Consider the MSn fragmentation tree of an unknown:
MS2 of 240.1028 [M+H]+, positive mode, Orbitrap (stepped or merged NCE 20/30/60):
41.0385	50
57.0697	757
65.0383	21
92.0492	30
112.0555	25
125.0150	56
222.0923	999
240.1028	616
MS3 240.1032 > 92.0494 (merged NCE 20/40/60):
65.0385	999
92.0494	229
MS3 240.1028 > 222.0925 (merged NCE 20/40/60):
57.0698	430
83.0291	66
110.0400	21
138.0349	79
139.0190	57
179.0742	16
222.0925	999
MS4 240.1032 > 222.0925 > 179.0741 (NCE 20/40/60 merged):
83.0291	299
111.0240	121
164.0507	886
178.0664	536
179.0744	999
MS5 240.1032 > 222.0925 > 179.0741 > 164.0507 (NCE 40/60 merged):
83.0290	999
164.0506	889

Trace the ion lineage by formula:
C12H15FNO3+ -(C6H9FO3)-> C6H6N+
C12H15FNO3+ -(H2O)-> C12H13FNO2+ -(C2H3O)-> C10H10FNO+ -(CH3)-> C9H7FNO+
formula: C12H14FNO3
smiles: CC(C)(C)C(=O)Nc1ccc(F)c(C(=O)O)c1
